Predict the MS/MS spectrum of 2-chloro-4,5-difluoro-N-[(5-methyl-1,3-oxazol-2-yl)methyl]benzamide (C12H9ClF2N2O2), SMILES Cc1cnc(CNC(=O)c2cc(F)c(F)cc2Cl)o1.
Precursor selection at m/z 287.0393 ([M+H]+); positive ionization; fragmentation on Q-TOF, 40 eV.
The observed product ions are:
BEGIN PEAKS
96.045|27%
96.984|3%
146.981|31% C6H2ClF2+
174.976|100% C7H2ClF2O+
END PEAKS
